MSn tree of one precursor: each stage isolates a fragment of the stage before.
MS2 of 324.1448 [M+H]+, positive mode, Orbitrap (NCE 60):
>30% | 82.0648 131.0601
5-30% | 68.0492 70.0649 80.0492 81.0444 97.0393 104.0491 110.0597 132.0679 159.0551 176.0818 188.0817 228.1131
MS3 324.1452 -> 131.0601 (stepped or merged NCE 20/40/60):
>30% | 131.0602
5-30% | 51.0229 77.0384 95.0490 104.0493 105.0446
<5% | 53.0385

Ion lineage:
C17H18N5O2+ -(C9H11N3O2)-> C8H7N2+
{"formula": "C17H17N5O2", "smiles": "O=C(Cn1cnc2ccccc21)N1CCC(Oc2cnccn2)C1"}
